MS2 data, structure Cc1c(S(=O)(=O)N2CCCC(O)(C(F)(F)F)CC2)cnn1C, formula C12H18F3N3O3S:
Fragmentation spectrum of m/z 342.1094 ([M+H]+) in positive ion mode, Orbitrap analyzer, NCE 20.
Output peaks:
97.076 0.29 | 159.022 1.00 | 166.084 0.34 | 182.079 0.10 | 188.107 0.08 | 342.109 0.71
